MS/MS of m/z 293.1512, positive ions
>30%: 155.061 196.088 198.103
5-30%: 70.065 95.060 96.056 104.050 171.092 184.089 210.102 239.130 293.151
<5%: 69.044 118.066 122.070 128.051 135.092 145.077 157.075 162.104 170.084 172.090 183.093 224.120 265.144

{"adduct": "[M+H]+", "formula": "C16H16N6", "smiles": "Cc1nnc2n1CCN(c1ccnc(-c3ccccc3)n1)C2", "instrument": "Bruker timsTOF Pro 2", "collision_energy": "40 eV", "ccs": "175.0"}
